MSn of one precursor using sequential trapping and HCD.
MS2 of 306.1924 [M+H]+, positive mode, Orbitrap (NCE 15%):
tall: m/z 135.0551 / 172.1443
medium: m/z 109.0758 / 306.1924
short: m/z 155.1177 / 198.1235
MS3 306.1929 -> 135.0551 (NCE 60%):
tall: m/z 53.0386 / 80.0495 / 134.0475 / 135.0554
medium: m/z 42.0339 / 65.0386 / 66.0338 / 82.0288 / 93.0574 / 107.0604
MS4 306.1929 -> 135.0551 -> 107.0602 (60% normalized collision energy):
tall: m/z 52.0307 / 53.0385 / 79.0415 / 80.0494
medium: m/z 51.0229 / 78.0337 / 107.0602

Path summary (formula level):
C15H24N5O2+ -(C8H17N3O)-> C7H7N2O+ -(CO)-> C6H7N2+
FORMULA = C15H23N5O2
SMILES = N(C)C(=O)CN1CCC(NC(=O)Nc2ccnc(C)c2)CC1
